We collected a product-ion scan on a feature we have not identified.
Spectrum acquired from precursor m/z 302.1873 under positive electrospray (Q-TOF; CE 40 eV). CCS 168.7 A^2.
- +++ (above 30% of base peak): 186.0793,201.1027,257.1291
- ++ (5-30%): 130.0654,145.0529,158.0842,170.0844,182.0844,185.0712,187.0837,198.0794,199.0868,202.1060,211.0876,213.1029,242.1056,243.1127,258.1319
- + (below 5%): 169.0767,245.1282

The [M+H]+ assignment implies a neutral mass of 302.1873 - 1.0073 = 301.1800 Da.
16 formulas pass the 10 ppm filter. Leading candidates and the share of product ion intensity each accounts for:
C17H23N3O2 +3.3 ppm, 88%
C12H24ClN7 +6.1 ppm, 82%
C10H20FN9O +8.4 ppm, 85%
Looks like C17H23N3O2 is the answer: fragments fit, +3.3 ppm, RDBE 8.
Top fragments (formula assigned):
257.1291 C15H17N2O2+, loss of dimethylamine or ethylamine (C2H7N)
242.1056 C14H14N2O2+, loss of C3H10N
213.1029 C13H13N2O+, loss of C4H11NO
201.1027 C12H13N2O+, loss of C5H11NO
186.0793 C11H10N2O+, loss of C6H14NO
Annotation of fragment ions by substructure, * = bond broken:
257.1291 *CC1CN(c2nccc3c(OC)cccc23)CCO1
242.1056 *C1CN(c2nccc3c(OC)cccc23)CCO1
The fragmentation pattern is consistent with COc1cccc2c(N3CCOC(CN(C)C)C3)nccc12, formula C17H23N3O2.
Isomeric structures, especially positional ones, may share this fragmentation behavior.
